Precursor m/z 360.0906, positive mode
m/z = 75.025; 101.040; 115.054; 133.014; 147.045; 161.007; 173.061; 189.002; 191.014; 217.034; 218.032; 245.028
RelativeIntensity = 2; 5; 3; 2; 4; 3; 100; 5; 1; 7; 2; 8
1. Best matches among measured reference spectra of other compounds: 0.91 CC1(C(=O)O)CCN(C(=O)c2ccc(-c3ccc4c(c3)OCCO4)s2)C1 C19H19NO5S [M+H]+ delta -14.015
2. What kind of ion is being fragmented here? [M+H]+
3. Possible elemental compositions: C18H17NO5S (+1.6 ppm), C12H20Cl2FN3O4 (+5.1 ppm), C13H15F2N5O3S (-8.5 ppm), C10H18FN3O8S (+9.6 ppm), C12H15F2N7S2 (+9.7 ppm); 107 CHNOPSFCl formulas within 10 ppm
4. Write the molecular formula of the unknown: C18H17NO5S
5. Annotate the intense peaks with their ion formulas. 245.028 C13H9O3S+; 217.034 C12H9O2S+; 189.002 C10H5O2S+
6. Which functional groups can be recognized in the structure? carboxylic acid, amide, benzene ring, pyrrolidine, thiophene
7. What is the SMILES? O=C(O)C1CCCN1C(=O)c1ccc(-c2ccc3c(c2)OCCO3)s1
8. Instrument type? Bruker timsTOF Pro 2
9. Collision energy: 60 eV
10. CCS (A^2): 263.2
